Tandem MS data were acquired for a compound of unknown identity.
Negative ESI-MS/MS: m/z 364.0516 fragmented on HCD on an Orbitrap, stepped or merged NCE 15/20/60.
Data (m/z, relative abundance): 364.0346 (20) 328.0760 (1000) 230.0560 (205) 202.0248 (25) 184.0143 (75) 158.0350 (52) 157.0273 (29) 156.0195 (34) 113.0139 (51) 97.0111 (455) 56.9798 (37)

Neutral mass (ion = [M+Cl]-): 364.0516 - 34.9694 = 329.0822 Da.
Q: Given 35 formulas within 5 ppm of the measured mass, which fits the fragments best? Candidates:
C8H16F5N3O3S -3.2 ppm, 67%
C16H15N3O3S -3.7 ppm, 100%
C10H14F3N3O6 -3.9 ppm, 61%
C14H9F2N7O -4.5 ppm, 75%
C8H17ClFN7O2S -4.6 ppm, 91%
Consensus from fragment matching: C16H15N3O3S (-3.7 ppm error, RDBE 11).
The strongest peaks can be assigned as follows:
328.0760 C16H14N3O3S-, loss of hydrogen chloride (ClH)
230.0560 C11H8N3O3-, loss of C5H7ClS
184.0143 C9H2N3O2-, loss of C7H13ClOS
158.0350 C8H4N3O-, loss of C8H11ClO2S
156.0195 C8H2N3O-, loss of C8H13ClO2S
113.0139 C7HN2-, loss of C9H14ClNO3S
97.0111 C5H5S-, loss of C11H10ClN3O3
Annotation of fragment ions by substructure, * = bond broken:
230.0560 *C(=O)Nc1ccn2ncc(C(=O)OCC)c2c1
184.0143 *C(=O)Nc1ccn2ncc(C(*)=O)c2c1
113.0139 *c1ccn2ncc(*)c2c1
97.0111 *c1cc(C)cs1
Hence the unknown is CCOC(=O)c1cnn2ccc(NC(=O)c3cc(C)cs3)cc12, corresponding to C16H15N3O3S.
